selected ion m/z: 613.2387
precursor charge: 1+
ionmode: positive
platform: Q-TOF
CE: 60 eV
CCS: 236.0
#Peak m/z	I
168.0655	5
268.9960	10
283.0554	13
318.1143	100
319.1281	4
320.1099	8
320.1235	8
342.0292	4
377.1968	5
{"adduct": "[2M+Na]+", "formula": "C15H21NO3S", "fragments": "318.1143 C15H21NNaO3S+, 168.0655 C8H10NO3+", "smiles": "O=C(CCC1CCCO1)N1CCOC(c2cccs2)C1"}
